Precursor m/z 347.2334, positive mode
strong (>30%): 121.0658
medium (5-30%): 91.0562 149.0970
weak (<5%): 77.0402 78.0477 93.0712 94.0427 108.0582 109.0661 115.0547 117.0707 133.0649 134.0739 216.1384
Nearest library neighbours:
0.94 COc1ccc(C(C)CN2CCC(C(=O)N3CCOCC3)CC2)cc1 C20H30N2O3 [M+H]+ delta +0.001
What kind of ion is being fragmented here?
[M+H]+
Which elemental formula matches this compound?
C20H30N2O3
Elemental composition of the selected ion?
C20H31N2O3+
Which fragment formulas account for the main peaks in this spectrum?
149.0970 C10H13O+, 121.0658 C8H9O+, 91.0562 C7H7+
Which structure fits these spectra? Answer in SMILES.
COc1ccc(C(C)CN2CCCC(C(=O)N3CCOCC3)C2)cc1
MS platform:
Bruker timsTOF Pro 2
Energy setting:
60 eV
Collision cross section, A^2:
183.3
